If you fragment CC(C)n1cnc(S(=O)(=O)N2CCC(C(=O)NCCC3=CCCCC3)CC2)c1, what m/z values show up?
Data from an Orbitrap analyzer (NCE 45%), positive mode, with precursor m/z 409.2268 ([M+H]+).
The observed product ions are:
+++ (over 30%): 67.0541 202.0646 256.1115 284.1067
++ (5 to 30%): 82.0651 109.1011 110.0600 111.0917 141.0481 157.0430 159.0587 160.0175 190.0645 191.0486 214.0648
+ (up to 5%): 83.0729 111.0678 175.0538 242.0597 301.1332
